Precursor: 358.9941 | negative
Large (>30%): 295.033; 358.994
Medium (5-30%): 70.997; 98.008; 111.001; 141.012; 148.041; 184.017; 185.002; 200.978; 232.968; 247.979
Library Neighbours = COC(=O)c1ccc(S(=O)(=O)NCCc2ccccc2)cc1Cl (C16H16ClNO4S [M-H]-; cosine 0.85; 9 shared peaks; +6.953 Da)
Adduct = [M-H]-
Neutral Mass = 360.0005
Candidate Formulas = C13H13ClN2O4S2 (+2.4 ppm), C19H8N2O2S2 (-3.7 ppm), C13H8Cl2F2N4O2 (+5.9 ppm); 172 CHNOPSFCl formulas within 10 ppm
Formula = C13H13ClN2O4S2
Fragments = 247.979 C8H7ClNO4S-, 232.968 C8H6ClO4S-, 98.008 C4H4NS-
Smiles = COC(=O)c1ccc(S(=O)(=O)NCCc2cscn2)cc1Cl
Instrument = Bruker timsTOF Pro 2
Collision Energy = stepped 20/40/60 eV
Ccs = 181.3
